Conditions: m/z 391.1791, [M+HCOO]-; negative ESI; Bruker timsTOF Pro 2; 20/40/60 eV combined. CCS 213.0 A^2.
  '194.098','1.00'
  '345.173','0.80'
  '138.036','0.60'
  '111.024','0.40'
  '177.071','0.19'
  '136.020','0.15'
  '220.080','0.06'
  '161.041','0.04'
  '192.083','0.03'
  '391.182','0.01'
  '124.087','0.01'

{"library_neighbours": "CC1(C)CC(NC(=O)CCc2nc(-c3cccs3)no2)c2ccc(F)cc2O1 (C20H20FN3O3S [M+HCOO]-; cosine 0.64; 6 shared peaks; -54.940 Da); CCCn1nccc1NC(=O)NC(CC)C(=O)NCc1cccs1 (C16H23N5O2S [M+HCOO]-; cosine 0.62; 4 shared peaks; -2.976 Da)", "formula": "C18H23FN4O2", "neutral_losses": "CH2O2 (formic acid from the adduct) to 345.173", "smiles": "Cc1nn(C)c(C)c1NC(=O)NC1CC(C)(C)Oc2cc(F)ccc21"}
